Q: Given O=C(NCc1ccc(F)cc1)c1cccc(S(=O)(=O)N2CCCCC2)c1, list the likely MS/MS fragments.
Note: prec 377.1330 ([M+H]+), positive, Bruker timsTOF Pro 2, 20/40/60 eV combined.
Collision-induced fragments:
intense: m/z 109.0452 [C7H6F+]; 377.1337 [C19H22FN2O3S+]
moderate: m/z 84.0809 [C5H10N+]; 252.0693 [C12H14NO3S+]; 83.0293
faint: m/z 202.0673
CCS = 196.4
